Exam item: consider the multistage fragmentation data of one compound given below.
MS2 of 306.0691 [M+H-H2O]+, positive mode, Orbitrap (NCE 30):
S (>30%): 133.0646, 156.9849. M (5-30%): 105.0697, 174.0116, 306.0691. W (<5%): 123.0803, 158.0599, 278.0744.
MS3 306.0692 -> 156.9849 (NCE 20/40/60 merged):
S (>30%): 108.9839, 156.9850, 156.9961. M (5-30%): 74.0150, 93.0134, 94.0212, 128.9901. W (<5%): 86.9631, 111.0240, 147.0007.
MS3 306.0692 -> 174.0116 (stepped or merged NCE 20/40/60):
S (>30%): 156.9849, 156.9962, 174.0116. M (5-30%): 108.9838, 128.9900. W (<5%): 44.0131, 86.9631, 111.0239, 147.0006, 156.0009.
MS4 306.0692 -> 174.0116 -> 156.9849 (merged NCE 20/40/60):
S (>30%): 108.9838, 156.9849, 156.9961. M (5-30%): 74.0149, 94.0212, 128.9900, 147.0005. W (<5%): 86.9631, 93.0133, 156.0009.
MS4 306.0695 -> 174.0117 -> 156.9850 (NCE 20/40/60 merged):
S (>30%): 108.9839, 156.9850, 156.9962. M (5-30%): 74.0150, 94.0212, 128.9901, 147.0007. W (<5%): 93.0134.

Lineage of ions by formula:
C16H14ClFNO2+ -(C9H11NO)-> C7H3ClFO+
C16H14ClFNO2+ -(C9H8O)-> C7H6ClFNO+ -(H3N)-> C7H3ClFO+
C16H14ClFNO2+ -(C9H8O)-> C7H6ClFNO+ -(H3N)-> C7H3ClFO+
Question: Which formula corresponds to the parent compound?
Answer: C16H15ClFNO3
Question: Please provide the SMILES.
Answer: O=C(NCC1(O)CCCc2occc21)c1c(F)cccc1Cl
